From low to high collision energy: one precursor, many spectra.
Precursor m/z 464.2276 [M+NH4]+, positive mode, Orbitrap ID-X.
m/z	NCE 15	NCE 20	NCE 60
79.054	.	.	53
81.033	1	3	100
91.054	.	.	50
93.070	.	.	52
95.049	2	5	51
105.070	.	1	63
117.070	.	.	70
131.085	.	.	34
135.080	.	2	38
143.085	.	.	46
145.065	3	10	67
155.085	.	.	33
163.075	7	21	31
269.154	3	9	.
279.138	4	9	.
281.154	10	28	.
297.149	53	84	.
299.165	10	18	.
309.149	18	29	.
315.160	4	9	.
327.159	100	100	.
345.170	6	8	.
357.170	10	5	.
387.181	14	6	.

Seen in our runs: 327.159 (C20H23O4+) tops the low-energy scan, 81.033 (C5H5O+) tops the high-energy scan.
{"formula": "C24H30O8", "np_class": "Terpenoids / Diterpenoids", "smiles": "CC(=O)OCC12C(=O)CC(C)C3(CC(c4ccoc4)OC3OC(C)=O)C1CCCC21CO1", "name": "Gnaphalidin"}
